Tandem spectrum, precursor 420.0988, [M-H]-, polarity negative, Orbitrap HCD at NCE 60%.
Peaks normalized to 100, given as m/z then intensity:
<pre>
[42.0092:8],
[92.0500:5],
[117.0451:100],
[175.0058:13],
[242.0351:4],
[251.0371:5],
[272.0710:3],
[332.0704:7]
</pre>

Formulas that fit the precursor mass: C20H16ClN7O2 (+1.6 ppm), C19H20ClF4NO3 (-1.7 ppm), C18H26ClFNO3PS (+4.1 ppm); 110 CHNOPSFCl formulas within 5 ppm. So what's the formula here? C20H16ClN7O2. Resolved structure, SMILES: CN(CC(=O)O)c1ncc(-c2nnnn2-c2ccccc2)c(-c2ccc(Cl)cc2)n1.
